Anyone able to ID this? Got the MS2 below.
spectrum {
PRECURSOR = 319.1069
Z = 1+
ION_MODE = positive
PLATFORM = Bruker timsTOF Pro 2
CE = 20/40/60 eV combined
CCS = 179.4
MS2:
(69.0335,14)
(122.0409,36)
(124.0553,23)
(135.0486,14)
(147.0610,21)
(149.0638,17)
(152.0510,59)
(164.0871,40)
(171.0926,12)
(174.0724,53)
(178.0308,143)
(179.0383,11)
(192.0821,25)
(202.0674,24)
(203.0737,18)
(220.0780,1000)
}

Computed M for [M+H]+: 319.1069 - 1.0073 = 318.0996
Even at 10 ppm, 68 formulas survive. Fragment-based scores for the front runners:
C9H12F2N8O3 -1.3 ppm, 100%
C14H14F4N2O2 +1.5 ppm, 100%
C12H11FN8O2 +2.3 ppm, 100%
C10H16FN6O3P -2.9 ppm, 100%
C17H13F3N2O +5.1 ppm, 100%
Explained-intensity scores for C14H14F4N2O2 and C9H12F2N8O3 are indistinguishable; the molecular formula is C14H14F4N2O2 (+1.5 ppm, RDBE 7).
Fragment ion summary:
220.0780 C12H11FNO2+, loss of C2H4F3N
178.0308 C9H5FNO2+, loss of C5H10F3N
164.0871 C10H11FN+, loss of C4H4F3NO2
152.0510 C8H7FNO+, loss of C6H8F3NO
Possible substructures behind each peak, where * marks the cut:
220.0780 *C(=O)c1cc(F)c(C)c(NC(=O)C2CC2)c1
178.0308 *C(=O)Nc1cc(C(*)=O)cc(F)c1C
Identified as Cc1c(F)cc(C(=O)NCC(F)(F)F)cc1NC(=O)C1CC1 (molecular formula C14H14F4N2O2).
